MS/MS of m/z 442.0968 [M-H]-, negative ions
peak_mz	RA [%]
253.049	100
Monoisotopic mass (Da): 443.1039
Formulas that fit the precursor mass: C22H21NO7S (+0.5 ppm), C23H20ClF2N3S (+1.4 ppm), C13H21ClF2N7O4P (-1.9 ppm); 137 CHNOPSFCl formulas within 5 ppm
Provide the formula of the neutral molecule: C22H21NO7S
Can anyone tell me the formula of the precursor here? C22H20NO7S-
Can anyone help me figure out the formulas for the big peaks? 253.049 C15H9O4-
What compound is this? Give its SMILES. CSCCC(NC(=O)COc1cc(O)c2c(=O)cc(-c3ccccc3)oc2c1)C(=O)O
Instrument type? Orbitrap ID-X
Collision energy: 30% (normalized)
